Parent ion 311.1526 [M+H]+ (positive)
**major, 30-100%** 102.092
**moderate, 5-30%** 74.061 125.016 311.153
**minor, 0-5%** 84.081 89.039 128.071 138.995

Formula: C16H23ClN2O2
Diagnostic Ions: 125.016 = chlorobenzyl
Rdbe: 6
Smiles: CC(C)(CNC(=O)N1CCCOCC1)c1ccccc1Cl
Instrument: Bruker timsTOF Pro 2
Collision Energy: stepped 20/40/60 eV
Ccs: 167.3
